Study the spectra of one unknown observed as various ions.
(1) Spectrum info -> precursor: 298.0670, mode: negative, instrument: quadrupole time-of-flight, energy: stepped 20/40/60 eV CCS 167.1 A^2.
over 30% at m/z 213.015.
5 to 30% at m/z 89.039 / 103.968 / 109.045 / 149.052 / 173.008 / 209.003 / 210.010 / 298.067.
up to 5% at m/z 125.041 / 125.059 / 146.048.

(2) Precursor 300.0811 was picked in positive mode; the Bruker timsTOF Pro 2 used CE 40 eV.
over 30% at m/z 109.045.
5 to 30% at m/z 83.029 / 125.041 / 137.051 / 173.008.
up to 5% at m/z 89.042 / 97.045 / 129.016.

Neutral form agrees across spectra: 299.0743 from 298.0670 as [M-H]-, 299.0738 from 300.0811 as [M+H]+.
FORMULA: C12H14FN3O3S
FRAGMENTS: from the [M+H]+ precursor, 173.008 C7H6FO2S+, 109.045 C7H6F+
NAME: 2-fluoro-6-methyl-N-[5-(propan-2-yl)-1,3,4-oxadiazol-2-yl]benzene-1-sulfonamide
SMILES: Cc1cccc(F)c1S(=O)(=O)Nc1nnc(C(C)C)o1
